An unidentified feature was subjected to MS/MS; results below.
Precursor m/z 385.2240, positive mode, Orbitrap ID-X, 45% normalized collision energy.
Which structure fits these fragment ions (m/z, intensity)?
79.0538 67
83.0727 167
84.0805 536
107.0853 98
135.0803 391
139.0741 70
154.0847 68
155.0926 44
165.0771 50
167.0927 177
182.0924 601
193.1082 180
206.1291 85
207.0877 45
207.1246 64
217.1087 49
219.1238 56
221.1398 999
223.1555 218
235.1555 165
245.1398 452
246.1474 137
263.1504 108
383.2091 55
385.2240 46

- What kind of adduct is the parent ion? [M+H]+
- Based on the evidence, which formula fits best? C21H28N4O3
- Putative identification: N-[1-ETHYL-6-OXO-5-(PIPERIDIN-1-YL)-1,6-DIHYDROPYRIDAZIN-4-YL]-2-(4-ETHYLPHENOXY)ACETAMIDE
- Suggested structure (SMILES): c1(CC)ccc(OCC(=O)Nc2cnn(CC)c(=O)c2N2CCCCC2)cc1
